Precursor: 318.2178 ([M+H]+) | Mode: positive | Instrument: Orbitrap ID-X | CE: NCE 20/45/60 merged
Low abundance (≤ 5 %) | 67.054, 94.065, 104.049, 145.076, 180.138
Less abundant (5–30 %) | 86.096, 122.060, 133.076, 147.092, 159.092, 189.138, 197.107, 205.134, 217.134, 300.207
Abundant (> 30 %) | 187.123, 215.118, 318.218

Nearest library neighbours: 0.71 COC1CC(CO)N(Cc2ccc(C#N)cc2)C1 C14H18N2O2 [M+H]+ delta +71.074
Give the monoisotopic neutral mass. 317.2103
What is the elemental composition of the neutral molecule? C18H27N3O2
Assigned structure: CC(O)c1cccc(N2CCC(C(=O)N3CCCCC3)CC2)n1
